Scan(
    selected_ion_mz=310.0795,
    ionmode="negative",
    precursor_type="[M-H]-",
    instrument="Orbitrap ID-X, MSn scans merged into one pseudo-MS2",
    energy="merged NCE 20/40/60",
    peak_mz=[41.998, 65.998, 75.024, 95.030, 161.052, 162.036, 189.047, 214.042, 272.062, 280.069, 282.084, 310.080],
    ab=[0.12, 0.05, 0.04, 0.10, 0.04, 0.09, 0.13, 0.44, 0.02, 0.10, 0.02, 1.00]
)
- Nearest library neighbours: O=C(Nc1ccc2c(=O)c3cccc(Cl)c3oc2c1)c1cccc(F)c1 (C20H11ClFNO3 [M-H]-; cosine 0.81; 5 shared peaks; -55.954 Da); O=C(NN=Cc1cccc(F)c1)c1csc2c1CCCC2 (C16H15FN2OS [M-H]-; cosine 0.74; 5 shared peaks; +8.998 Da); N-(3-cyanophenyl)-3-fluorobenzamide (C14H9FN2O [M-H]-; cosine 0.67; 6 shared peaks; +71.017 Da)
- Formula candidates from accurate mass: C17H11F2N3O (-0.8 ppm), C14H18ClN3OS (+2.8 ppm), C20H10FN3 (+2.9 ppm), C13H23Cl2NOS (-3.1 ppm), C7H17F3N3O5P (+3.2 ppm); 28 CHNOPSFCl formulas within 5 ppm
- Predicted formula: C17H11F2N3O
- Can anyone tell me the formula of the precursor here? C17H10F2N3O-
- Annotate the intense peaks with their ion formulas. 214.042 C11H5FN3O-, 95.030 C6H4F-, 75.024 C6H3-, 41.998 CNO-
- Which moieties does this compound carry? amide; benzene ring; pyrimidine; aryl fluoride
- Candidate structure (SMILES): O=C(Nc1cnc(-c2ccc(F)cc2)nc1)c1ccc(F)cc1
